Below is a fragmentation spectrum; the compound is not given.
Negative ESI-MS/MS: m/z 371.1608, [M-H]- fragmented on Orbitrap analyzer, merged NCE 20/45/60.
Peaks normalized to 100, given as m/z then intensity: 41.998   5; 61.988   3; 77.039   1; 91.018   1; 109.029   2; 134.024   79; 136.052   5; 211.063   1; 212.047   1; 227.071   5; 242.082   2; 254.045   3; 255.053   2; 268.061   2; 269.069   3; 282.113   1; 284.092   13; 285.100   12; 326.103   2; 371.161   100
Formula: C20H24N2O5
Molecular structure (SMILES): COc1cc(C(=O)Nc2cccc(OCC(=O)N(C)C)c2)cc(OC)c1C
